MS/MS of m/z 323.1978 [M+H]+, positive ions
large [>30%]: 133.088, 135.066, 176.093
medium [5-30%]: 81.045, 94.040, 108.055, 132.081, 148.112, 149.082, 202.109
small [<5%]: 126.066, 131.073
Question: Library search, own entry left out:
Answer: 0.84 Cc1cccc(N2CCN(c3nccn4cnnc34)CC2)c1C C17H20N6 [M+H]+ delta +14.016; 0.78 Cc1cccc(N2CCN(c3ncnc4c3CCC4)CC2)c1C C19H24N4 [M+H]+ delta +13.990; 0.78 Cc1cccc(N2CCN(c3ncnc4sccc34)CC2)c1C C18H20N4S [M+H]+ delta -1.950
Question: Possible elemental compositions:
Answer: C18H22N6 (-0.2 ppm), C14H27FN2O5 (+0.4 ppm), C17H26N2O4 (+3.9 ppm); 13 CHNOPSFCl formulas within 5 ppm
Question: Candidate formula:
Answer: C18H22N6
Question: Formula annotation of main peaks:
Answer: 202.109 C10H12N5+, 176.093 C8H10N5+, 148.112 C10H14N+, 135.066 C6H7N4+, 133.088 C9H11N+, 132.081 C9H10N+, 131.073 C9H9N+, 81.045 C4H5N2+
Question: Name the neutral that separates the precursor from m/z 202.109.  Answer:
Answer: C8H11N
Question: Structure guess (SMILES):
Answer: n1ccn2c(C)nnc2c1N1CCN(c2cccc(C)c2C)CC1
Question: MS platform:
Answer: Orbitrap ID-X
Question: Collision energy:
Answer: NCE 60
